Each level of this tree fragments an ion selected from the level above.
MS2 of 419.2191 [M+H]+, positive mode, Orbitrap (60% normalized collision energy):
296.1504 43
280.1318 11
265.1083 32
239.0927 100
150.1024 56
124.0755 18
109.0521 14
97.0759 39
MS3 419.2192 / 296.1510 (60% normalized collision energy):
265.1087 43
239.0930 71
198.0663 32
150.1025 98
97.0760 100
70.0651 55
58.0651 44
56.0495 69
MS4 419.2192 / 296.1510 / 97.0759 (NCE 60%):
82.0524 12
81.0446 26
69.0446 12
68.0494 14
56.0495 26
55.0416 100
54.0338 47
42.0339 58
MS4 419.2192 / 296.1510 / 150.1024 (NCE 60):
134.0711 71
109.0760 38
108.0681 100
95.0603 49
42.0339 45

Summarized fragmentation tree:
C23H27N6O2+, minus C7H9NO gives C16H18N5O+, minus C11H9N3O gives C5H9N2+
C23H27N6O2+, minus C7H9NO gives C16H18N5O+, minus C8H6N2O gives C8H12N3+
{"formula": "C23H26N6O2", "smiles": "c1(OC)ccccc1NC(=O)Nc1cccc(-c2ccc(N3CCN(C)CC3)nn2)c1"}
